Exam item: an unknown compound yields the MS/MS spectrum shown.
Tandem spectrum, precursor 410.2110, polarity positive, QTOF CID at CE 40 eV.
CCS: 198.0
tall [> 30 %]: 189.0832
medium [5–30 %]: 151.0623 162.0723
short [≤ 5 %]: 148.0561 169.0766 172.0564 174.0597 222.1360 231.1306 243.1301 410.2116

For [M+H]+ the neutral molecule weighs 410.2110 - 1.0073 = 409.2037.
The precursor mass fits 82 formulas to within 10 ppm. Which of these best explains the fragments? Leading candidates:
C18H25F2N7O2 -0.1 ppm, 100%
C19H29FN5O2P -1.4 ppm, 100%
C21H24FN7O +2.7 ppm, 100%
Spectrum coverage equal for C21H24FN7O and C18H25F2N7O2. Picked C21H24FN7O, +2.7 ppm, RDBE 13.
Assign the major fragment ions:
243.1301 C15H16FN2+, loss of C6H9N5O
222.1360 C10H16N5O+, loss of C11H9FN2
189.0832 C11H10FN2+, loss of C10H15N5O
174.0597 C10H7FN2+, loss of C11H18N5O
151.0623 C6H7N4O+, loss of C15H18FN3
Substructures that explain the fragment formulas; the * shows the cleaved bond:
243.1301 *Cc1cnn(-c2ccccc2F)c1CC(C)(C)C*
222.1360 *N(CC(*)(C)C)C(=O)c1nc2n(n1)CCCN2
189.0832 *Cc1cnn(-c2ccccc2F)c1C*
151.0623 *C(=O)c1nc2n(n1)CCCN2
Everything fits CC1(C)Cc2c(cnn2-c2ccccc2F)CN(C(=O)c2nc3n(n2)CCCN3)C1, a C21H24FN7O molecule.
